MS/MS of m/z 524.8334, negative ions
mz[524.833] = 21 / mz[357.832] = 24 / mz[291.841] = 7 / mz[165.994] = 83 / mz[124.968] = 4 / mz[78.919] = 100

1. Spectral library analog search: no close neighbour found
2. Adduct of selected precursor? [M-H]-
3. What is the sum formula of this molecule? C13H6Br2F6N2O2S
4. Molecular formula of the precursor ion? C13H5Br2F6N2O2S-
5. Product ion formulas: 357.832 C8HBr2F3NO2-; 291.841 C7HBr2FNO-; 165.994 C5H3F3NS-; 78.919 Br-
6. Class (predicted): Organoheterocyclic compounds > Azoles > Thiazoles
7. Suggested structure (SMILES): Cc1nc(C(F)(F)F)c(C(=O)Nc2c(Br)cc(OC(F)(F)F)cc2Br)s1
8. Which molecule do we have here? Thifluzamide
9. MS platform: Orbitrap ID-X
10. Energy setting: NCE 20%
